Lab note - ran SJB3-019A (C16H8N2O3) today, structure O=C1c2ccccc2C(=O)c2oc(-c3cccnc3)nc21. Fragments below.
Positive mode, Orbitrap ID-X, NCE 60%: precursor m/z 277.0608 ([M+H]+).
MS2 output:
277.062 7 C16H9N2O3+
249.066 6 C15H9N2O2+
221.072 3 C14H9N2O+
194.060 3
166.066 7
111.032 14
106.029 24
105.045 33
96.044 19
79.042 100 C5H5N+
78.034 25 C5H4N+
52.031 3
